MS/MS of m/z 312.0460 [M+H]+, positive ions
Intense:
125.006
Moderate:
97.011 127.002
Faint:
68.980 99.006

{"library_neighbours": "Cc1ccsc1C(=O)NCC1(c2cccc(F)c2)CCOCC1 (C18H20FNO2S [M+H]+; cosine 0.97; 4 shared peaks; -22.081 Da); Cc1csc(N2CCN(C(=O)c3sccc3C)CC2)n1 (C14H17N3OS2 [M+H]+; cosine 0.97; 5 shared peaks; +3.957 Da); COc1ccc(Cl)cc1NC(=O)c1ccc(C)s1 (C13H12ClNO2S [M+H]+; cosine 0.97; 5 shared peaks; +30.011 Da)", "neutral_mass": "311.0383", "candidate_formulas": "C14H14ClNO3S (+1.4 ppm), C11H15ClFNO4S (-2.3 ppm), C10H12F2NO6P (+5.4 ppm); 74 CHNOPSFCl formulas within 10 ppm", "formula": "C14H14ClNO3S", "name": "N-(5-chloro-2,4-dimethoxyphenyl)-5-methylthiophene-2-carboxamide", "smiles": "COc1cc(OC)c(NC(=O)c2ccc(C)s2)cc1Cl", "instrument": "Bruker timsTOF Pro 2", "collision_energy": "60 eV", "ccs": "169.5"}
